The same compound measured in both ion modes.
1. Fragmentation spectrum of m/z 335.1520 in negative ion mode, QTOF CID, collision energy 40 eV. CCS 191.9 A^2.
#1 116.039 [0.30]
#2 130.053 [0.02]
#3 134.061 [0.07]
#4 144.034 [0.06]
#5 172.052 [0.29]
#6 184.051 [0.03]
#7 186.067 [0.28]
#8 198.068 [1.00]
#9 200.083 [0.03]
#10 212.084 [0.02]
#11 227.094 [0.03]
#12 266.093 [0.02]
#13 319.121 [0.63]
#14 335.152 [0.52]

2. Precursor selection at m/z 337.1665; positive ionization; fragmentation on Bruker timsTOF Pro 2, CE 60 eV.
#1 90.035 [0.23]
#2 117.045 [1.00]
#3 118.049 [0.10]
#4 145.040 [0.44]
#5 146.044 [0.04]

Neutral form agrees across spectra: 336.1593 from 335.1520 as [M-H]-; 336.1592 from 337.1665 as [M+H]+.
{"formula": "C19H20N4O2", "fragments": "from the [M-H]- precursor, 319.121 C18H15N4O2-; 198.068 C11H8N3O-; 186.067 C10H8N3O-; 172.052 C9H6N3O-; 116.039 C7H4N2-", "smiles": "COc1cccc(N2CCN(C(=O)c3ccc4[nH]cnc4c3)CC2)c1"}
